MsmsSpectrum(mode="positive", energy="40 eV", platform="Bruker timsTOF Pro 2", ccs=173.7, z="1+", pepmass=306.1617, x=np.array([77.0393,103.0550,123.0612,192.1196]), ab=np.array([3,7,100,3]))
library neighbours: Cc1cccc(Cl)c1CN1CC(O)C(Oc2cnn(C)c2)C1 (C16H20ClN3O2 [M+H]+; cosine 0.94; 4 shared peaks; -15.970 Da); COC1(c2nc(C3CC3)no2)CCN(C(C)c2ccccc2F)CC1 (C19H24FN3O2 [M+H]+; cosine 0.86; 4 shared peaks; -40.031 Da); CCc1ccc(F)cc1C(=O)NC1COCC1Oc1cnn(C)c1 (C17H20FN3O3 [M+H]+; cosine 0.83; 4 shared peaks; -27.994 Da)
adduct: [M+H]+
candidate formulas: C16H20FN3O2 (+1.5 ppm), C14H25FNO3P (-3.9 ppm), C11H21ClFN7 (+4.3 ppm), C15H25ClFNO2 (-4.5 ppm), C14H19F4N3 (+9.5 ppm); 20 CHNOPSFCl formulas within 10 ppm
formula: C16H20FN3O2
smiles: Cc1cccc(CN2CC(O)C(Oc3cnn(C)c3)C2)c1F
